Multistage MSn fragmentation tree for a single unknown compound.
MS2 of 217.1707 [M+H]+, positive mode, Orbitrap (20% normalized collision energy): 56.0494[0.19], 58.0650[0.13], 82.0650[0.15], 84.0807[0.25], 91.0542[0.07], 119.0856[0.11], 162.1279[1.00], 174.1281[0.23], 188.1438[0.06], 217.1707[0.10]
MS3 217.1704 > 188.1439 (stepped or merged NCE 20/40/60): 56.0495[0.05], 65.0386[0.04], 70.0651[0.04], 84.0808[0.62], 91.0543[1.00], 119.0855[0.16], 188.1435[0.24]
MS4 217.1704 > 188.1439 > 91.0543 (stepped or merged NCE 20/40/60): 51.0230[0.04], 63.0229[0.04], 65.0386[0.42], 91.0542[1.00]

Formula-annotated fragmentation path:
C14H21N2+ -(CH3N)-> C13H18N+ -(C6H11N)-> C7H7+
Q: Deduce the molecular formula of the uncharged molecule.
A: C14H20N2
Q: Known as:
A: GSK-LSD1
Q: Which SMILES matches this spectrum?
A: c1ccc(C2CC2NC2CCNCC2)cc1
